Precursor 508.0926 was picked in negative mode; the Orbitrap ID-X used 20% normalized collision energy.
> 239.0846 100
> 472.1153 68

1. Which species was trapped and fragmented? [M+Cl]-
2. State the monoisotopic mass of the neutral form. 473.1232
3. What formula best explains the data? C20H22F3N3O5S
4. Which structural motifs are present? ester, amide, sulfonamide, benzene ring, pyrrolidine, trifluoromethyl
5. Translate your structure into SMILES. CCOC(=O)c1cc(S(=O)(=O)N2CCCC2C(=O)Nc2cccc(C(F)(F)F)c2)cn1C
6. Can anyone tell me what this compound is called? ETHYL 1-METHYL-4-[(2-{[3-(TRIFLUOROMETHYL)PHENYL]CARBAMOYL}PYRROLIDIN-1-YL)SULFONYL]-1H-PYRROLE-2-CARBOXYLATE
